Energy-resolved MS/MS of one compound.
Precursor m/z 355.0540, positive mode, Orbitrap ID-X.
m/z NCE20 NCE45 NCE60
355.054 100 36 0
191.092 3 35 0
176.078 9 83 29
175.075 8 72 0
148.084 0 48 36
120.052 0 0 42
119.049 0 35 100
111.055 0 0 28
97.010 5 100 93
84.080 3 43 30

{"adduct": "[M+Na]+", "fragments": "97.010 C5H5S+", "formula": "C16H16N2O2S2", "smiles": "O=C(NCc1cccs1)c1c(C)sc2ccn(CC)c(=O)c12", "name": "5-ETHYL-2-METHYL-4-OXO-N-[(THIOPHEN-2-YL)METHYL]-4H,5H-THIENO[3,2-C]PYRIDINE-3-CARBOXAMIDE"}
